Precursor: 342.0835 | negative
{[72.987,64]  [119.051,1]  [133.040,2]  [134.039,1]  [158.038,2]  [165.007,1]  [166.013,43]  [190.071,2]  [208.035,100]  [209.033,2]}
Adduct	[M-H]-
Formula	C16H14FN5OS
Rdbe	12
Smiles	c1(NC(=O)NCc2ccccn2)nnc(Cc2ccc(F)cc2)s1
Instrument	Bruker timsTOF Pro 2
Collision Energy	40 eV
Ccs	187.4
